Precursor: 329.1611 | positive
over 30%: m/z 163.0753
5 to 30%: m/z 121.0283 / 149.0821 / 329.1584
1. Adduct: [M+H]+
2. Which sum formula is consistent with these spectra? C17H20N4O3
3. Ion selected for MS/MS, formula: C17H21N4O3+
4. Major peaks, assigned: 163.0753 C10H11O2+, 149.0821 C7H9N4+, 121.0283 C7H5O2+
5. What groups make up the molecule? amide; benzene ring
6. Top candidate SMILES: CC(C)Oc1ccc(C(=O)NCCNC(=O)c2cnccn2)cc1
7. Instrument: Orbitrap ID-X
8. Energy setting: NCE 20%
